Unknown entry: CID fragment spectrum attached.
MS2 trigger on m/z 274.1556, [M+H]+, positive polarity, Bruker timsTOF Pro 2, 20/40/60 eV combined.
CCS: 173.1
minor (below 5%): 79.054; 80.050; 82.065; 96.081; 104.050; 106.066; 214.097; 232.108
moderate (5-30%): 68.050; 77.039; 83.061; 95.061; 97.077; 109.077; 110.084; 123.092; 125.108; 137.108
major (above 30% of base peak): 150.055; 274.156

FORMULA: C15H19N3O2
SMILES: CC(C)c1nn(C)cc1CNc1ccc(C(=O)O)cc1
